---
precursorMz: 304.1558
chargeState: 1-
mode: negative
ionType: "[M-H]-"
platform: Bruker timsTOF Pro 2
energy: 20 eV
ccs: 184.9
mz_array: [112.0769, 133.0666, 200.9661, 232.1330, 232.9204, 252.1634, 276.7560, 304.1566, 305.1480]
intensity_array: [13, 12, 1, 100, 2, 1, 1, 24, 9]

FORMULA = C17H23NO4
SMILES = C(CC(=O)O)N(C)C(=O)C1CCCOC1c1ccc(C)cc1
